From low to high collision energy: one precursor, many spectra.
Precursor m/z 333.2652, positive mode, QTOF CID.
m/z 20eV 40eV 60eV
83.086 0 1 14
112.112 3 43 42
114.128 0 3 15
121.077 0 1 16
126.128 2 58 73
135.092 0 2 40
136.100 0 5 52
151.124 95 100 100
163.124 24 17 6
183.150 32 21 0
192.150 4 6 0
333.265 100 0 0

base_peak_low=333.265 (C19H33N4O+); base_peak_high=151.124 (C9H15N2+)
What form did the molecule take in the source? [M+H]+. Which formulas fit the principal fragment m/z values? 183.150 C10H19N2O+; 163.124 C10H15N2+; 151.124 C9H15N2+; 136.100 C8H12N2+; 135.092 C8H11N2+; 126.128 C8H16N+; 121.077 C7H9N2+; 114.128 C7H16N+. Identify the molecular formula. C19H32N4O. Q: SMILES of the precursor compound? CC1CC(C)CN(C(=O)CN2CCc3c(nc(C(C)C)n3C)C2)C1.
